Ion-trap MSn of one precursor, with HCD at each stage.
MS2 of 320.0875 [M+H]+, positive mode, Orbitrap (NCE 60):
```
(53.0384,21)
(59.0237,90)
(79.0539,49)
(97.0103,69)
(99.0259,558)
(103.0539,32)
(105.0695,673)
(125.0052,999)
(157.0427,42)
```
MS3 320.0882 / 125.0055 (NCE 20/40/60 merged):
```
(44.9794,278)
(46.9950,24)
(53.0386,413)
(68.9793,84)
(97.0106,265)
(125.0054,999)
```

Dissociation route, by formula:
C15H18N3OS2+, minus C9H13N3S gives C6H5OS+
formula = C15H17N3OS2
smiles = Cc1cc(C(=O)NNC(=S)NC(C)c2ccccc2)cs1
